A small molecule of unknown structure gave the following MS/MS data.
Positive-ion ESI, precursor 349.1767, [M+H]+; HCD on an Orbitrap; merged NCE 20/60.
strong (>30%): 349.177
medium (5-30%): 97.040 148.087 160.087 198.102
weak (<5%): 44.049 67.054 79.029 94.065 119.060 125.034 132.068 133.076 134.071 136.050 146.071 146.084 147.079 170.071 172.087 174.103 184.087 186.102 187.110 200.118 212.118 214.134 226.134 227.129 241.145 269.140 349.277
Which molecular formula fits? C19H20N6O. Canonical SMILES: Cn1c(N2CC3CN(C(=O)c4cnccn4)CC3C2)nc2ccccc21.
